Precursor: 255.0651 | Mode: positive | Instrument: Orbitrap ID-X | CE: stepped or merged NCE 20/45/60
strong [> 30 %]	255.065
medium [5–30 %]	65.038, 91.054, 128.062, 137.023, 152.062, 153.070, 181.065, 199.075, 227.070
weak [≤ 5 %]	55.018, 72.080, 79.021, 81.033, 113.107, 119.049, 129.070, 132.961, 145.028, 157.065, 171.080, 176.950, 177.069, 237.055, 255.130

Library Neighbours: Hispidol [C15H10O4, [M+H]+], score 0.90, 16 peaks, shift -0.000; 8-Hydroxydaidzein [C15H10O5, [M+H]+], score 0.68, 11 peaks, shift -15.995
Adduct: [M+H]+
Candidate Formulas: C15H10O4 (-0.3 ppm), C7H14N2O6S (+2.2 ppm), C8H16ClN2O3P (-3.5 ppm), C10H13F3O2S (-4.0 ppm), C12H11FO5 (-4.8 ppm); 16 CHNOPSFCl formulas within 5 ppm
Formula: C15H10O4
Np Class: Shikimates and Phenylpropanoids > Isoflavonoids
Smiles: O=c1c(-c2ccc(O)cc2)coc2cc(O)ccc12
Name: daidzein
